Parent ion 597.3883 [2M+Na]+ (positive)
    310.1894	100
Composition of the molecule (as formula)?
C17H25N3O
MS2 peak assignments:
310.1894 C17H25N3NaO+
MS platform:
Bruker timsTOF Pro 2
Which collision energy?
20/40/60 eV combined
CCS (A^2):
247.7
